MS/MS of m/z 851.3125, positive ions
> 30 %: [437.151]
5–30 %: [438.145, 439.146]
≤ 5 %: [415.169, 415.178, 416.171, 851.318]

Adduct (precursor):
[2M+Na]+
Predicted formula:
C22H26N2O4S
Rings/DBs:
11
Instrument:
Bruker timsTOF Pro 2
Which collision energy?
20 eV
CCS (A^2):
278.8
